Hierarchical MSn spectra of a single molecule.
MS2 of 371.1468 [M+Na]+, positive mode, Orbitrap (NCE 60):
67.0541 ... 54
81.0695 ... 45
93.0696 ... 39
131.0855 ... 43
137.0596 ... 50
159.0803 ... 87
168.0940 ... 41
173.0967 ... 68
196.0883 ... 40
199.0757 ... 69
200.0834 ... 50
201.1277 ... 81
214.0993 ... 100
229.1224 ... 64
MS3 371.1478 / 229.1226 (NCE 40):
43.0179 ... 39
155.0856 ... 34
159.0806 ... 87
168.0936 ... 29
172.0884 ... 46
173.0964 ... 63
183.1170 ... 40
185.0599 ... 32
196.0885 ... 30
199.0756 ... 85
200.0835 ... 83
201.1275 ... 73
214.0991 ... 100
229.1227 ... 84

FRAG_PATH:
C19H24NaO6+, minus C4H7NaO4 gives C15H17O2+
Q: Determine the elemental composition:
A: C19H24O6
Q: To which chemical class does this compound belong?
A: Sesquiterpenoids
Q: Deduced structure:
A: CC1CCC(OC(C)=O)C2C(=O)c3occ(C)c3C(OC(C)=O)C12C
